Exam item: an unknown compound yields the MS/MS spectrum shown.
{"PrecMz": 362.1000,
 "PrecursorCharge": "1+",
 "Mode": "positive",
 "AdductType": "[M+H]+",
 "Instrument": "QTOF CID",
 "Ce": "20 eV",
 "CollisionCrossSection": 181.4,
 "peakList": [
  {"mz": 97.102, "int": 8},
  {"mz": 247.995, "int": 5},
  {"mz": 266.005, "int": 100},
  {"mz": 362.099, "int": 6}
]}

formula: C16H21ClFNO3S
smiles: CC1CCCCC1N(C)C(=O)CS(=O)(=O)c1ccc(F)c(Cl)c1
